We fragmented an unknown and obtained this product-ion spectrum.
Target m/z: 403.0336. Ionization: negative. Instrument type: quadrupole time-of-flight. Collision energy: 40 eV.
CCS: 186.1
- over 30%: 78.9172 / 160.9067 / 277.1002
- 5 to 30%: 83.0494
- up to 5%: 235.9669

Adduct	[M+HCOO]-
Formula	C14H19BrN2O2S
Smiles	CC1(C2CC2)CN(C(=O)NCc2ccc(Br)s2)CCO1
Name	N-[(5-bromothiophen-2-yl)methyl]-2-cyclopropyl-2-methylmorpholine-4-carboxamide
